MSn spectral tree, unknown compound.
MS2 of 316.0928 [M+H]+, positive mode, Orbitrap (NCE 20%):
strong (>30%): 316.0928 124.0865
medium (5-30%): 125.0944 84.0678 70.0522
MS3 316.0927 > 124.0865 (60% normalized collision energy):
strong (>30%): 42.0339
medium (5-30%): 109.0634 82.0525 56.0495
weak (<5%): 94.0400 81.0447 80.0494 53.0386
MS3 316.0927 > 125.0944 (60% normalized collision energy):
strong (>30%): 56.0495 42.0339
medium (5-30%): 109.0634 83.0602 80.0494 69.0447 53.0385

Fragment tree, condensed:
C13H16F2N3O2S+ -(C7H6F2O2S)-> C6H10N3+
C13H16F2N3O2S+ -(C7H5F2O2S)-> C6H11N3+
Formula	C13H15F2N3O2S
Smiles	CCc1nn(C)cc1NS(=O)(=O)c1cc(C)c(F)cc1F
